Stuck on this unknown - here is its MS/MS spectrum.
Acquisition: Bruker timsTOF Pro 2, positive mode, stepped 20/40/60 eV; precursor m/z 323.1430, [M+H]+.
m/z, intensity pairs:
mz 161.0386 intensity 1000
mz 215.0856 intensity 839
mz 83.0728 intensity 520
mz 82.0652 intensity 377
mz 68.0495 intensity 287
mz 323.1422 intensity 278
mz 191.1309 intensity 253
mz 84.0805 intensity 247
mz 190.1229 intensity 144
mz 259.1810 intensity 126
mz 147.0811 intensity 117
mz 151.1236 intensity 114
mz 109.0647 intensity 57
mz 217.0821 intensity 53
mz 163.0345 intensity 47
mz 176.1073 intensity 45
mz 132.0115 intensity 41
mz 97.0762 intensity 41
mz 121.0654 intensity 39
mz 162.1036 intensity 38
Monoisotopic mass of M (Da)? 322.1351. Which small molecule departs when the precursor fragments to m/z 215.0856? C7H8O. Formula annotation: C16H22N2O3S. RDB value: 7. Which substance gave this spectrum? 4-{[4-(4-methoxyphenyl)piperidin-1-yl]sulfonyl}butanenitrile. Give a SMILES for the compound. COc1ccc(C2CCN(S(=O)(=O)CCCC#N)CC2)cc1.
